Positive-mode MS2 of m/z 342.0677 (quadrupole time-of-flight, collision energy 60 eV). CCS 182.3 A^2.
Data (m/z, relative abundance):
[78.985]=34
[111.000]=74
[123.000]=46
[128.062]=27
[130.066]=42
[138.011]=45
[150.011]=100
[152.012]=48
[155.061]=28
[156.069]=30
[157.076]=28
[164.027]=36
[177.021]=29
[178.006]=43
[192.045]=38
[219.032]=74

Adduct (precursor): [M+H]+. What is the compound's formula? C14H16ClN3O3S. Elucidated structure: Cc1nn(-c2ccc(Cl)cc2)cc1C(=O)NCCS(C)(=O)=O.
